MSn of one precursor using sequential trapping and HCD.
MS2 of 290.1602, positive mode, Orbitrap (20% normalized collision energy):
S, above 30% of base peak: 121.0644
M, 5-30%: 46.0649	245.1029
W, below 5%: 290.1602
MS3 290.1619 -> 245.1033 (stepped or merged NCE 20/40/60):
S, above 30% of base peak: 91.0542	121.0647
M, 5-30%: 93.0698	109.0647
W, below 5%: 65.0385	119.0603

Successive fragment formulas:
C14H20N5O2+ -(C2H7N)-> C12H13N4O2+
Question: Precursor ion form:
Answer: [M+H]+
Question: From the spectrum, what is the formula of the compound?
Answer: C14H19N5O2
Question: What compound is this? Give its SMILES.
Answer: COc1ccccc1Cn1cc(CNC(=O)N(C)C)nn1
